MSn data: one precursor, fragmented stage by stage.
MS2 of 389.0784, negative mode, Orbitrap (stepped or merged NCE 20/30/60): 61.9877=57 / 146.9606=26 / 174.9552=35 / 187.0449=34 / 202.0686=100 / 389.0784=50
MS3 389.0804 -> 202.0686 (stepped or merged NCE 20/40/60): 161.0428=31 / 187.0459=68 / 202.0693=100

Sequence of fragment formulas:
C19H18FN2O2S2- -(C7H6FNO2S)-> C12H12NS-
ADDUCT	[M-H]-
FORMULA	C19H19FN2O2S2
SMILES	c1ccc(F)c(S(=O)(=O)NCCc2sc(-c3cccc(C)c3)nc2C)c1
